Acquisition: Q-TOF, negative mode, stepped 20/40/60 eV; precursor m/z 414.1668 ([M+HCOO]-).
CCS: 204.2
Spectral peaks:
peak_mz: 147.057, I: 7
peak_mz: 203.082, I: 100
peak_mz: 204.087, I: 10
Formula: C20H23N3O4
Groups: amide; lactam; methoxy; benzene ring; pyridine
Smiles: COc1cc(OC)cc(N2CC(C(=O)NCc3cccc(C)n3)CC2=O)c1
